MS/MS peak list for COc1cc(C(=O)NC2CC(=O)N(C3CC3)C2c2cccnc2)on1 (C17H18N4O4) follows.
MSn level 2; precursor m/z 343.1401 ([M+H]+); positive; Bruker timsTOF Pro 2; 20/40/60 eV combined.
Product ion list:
abundant, 30-100%	173.1083 [C11H13N2+]	201.1031 [C12H13N2O+]	343.1406 [C17H19N4O4+]
less abundant, 5-30%	91.0552	117.0579 [C8H7N+]	118.0651 [C8H8N+]	120.0453 [C7H6NO+]	126.0193 [C5H4NO3+]	132.0709 [C8H8N2+]	145.0769 [C9H9N2+]	286.0832 [C14H12N3O4+]
